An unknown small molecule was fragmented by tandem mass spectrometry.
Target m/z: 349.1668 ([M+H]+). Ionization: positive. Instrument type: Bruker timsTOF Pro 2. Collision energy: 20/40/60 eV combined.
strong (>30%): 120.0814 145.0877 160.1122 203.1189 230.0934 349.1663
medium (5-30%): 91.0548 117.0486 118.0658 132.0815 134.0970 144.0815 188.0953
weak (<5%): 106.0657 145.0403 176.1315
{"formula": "C20H20N4O2", "smiles": "CC1CN(C)c2ccccc2CN1C(=O)C(=O)Nc1ccc(C#N)cc1"}
